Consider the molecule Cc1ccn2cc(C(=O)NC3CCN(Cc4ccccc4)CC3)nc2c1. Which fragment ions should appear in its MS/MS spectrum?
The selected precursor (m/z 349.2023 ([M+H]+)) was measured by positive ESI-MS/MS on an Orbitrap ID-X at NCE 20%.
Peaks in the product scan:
174.1278;20.9
349.2022;100.0
